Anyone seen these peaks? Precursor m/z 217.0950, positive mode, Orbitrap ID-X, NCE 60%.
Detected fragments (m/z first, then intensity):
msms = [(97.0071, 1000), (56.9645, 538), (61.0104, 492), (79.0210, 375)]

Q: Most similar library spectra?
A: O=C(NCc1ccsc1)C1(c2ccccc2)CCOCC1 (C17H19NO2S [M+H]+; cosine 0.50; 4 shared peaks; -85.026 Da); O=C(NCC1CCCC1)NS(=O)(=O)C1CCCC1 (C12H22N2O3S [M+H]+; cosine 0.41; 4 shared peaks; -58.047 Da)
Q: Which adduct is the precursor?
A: [M+Na]+
Q: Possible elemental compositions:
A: C10H14N2O2 (+1.3 ppm), C7H15FN2O3 (-4.6 ppm)
Q: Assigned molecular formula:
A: C10H14N2O2
Q: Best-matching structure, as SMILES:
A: Cc1cc(C(=O)O)nn1C(C)C1CC1
